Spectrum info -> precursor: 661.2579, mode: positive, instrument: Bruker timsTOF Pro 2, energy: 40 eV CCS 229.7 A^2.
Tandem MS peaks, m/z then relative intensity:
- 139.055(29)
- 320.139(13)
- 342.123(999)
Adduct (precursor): [2M+Na]+
What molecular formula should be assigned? C16H18FN3O3
2D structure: COc1ccc(Cc2noc(C3(C)CCCNC3=O)n2)cc1F
